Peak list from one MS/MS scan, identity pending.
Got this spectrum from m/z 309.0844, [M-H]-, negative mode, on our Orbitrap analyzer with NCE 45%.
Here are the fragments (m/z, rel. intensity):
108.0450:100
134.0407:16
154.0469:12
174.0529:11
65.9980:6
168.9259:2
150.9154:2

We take [M-H]-, so the intact neutral weighs 309.0844 + 1.0073 = 310.0917 Da.
Note: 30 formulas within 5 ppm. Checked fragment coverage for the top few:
C11H20FN2O3PS +0.2 ppm, 90%
C18H12F2N2O -0.3 ppm, 90%
C8H10F4N8O +1.0 ppm, 90%
C10H16F2N4O3S +1.8 ppm, 97%
C15H13F3N2O2 -4.0 ppm, 97%
Tie-break: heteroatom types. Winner C15H13F3N2O2 (-4.0 ppm, RDBE 9); runner-up C10H16F2N4O3S needs more element kinds.
Observed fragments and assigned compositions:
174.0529 C8H7F3N-, loss of C7H5NO2
154.0469 C8H6F2N-, loss of C7H6FNO2
134.0407 C8H5FN-, loss of C7H7F2NO2
108.0450 C6H6NO-, loss of C9H6F3NO
65.9980 C3NO-, loss of C12H12F3NO
It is Laflunimus, C15H13F3N2O2; SMILES string Cc1cc(NC(=O)C(C#N)=C(O)C2CC2)ccc1C(F)(F)F.
Which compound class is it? Trifluoromethylbenzenes
